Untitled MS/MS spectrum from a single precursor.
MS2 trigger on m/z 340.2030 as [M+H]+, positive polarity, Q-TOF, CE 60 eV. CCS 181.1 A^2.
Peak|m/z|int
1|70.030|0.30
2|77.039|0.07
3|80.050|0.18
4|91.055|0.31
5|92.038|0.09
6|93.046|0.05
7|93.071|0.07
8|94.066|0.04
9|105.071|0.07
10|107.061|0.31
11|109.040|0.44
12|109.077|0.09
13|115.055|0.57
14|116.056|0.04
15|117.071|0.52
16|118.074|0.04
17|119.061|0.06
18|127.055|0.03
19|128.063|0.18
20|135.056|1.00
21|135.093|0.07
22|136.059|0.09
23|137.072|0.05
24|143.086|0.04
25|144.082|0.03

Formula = C20H25N3O2
Groups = amide; benzene ring; morpholine; pyrazole
Smiles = Cn1ncc(C2CCC2)c1C(=O)N1CCOC(C)(c2ccccc2)C1
